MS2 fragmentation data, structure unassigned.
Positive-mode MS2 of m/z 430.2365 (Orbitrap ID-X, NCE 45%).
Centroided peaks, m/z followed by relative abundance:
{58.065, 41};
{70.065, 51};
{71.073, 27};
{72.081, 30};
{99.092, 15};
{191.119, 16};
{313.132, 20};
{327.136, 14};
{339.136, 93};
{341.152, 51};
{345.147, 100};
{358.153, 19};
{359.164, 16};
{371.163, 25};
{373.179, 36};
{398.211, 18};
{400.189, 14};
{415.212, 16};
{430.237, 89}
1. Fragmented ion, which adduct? [M+H]+
2. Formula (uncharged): C24H27N7O
3. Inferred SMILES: COc1cc(N2CCN(C)CC2)ccc1Nc1nccc(-c2cn(C)c3cnccc23)n1
